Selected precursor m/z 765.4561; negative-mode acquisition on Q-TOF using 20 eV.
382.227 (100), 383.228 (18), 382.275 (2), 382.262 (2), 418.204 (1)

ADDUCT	[2M-H]-
FORMULA	C21H29N5O2
FRAGMENTS	382.227 C21H28N5O2-
